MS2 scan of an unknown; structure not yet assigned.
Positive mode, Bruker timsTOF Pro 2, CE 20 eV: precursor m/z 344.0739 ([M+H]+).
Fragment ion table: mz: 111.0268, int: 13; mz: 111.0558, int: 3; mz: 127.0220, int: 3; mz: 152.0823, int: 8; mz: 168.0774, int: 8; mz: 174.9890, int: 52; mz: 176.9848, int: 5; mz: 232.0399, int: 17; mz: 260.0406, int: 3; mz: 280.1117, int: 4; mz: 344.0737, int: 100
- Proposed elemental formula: C13H17N3O4S2
- 2D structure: Cc1nnc(C2CN(S(=O)(=O)c3cc(C)sc3C)CCO2)o1
